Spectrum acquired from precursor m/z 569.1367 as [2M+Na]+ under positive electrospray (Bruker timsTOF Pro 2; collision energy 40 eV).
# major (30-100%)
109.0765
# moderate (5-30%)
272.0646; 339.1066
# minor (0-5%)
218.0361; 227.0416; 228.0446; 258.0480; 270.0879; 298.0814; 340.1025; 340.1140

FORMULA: C11H10F3N3O2
SMILES: C(F)(F)(F)Oc1ccccc1-c1noc(C(C)N)n1
